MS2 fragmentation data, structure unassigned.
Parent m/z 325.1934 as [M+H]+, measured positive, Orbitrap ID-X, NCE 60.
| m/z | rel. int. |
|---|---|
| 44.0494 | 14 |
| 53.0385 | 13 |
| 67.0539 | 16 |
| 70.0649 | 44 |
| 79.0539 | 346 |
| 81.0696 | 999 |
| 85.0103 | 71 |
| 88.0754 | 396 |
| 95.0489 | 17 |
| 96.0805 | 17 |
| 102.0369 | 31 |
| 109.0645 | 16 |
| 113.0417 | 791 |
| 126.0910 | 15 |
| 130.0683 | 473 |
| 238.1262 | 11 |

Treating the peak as [M+H]+ leaves a neutral of 325.1934 - 1.0073 = 324.1861 Da.
We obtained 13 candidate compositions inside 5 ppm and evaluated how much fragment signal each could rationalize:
C12H29ClN6S -0.5 ppm, 76%
C10H25FN8OS +1.6 ppm, 100%
C17H28N2O2S -3.2 ppm, 100%
C15H27F3N2S +4.4 ppm, 86%
Candidate C17H28N2O2S preferred (-3.2 ppm, RDBE 5); candidates such as C10H25FN8OS achieve the same coverage only with more heteroatom kinds.
What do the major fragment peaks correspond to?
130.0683 C6H12NS+, loss of C11H17NO2
113.0417 C6H9S+, loss of C11H20N2O2
88.0754 C4H10NO+, loss of C13H19NOS
85.0103 C4H5S+, loss of C13H24N2O2
81.0696 C6H9+, loss of C11H20N2O2S
79.0539 C6H7+, loss of C11H22N2O2S
70.0649 C4H8N+, loss of C13H21NO2S
Confirmed: O=C(NCC1(N2CCOCC2)CCSCC1)C1CC=CCC1 (C17H28N2O2S).
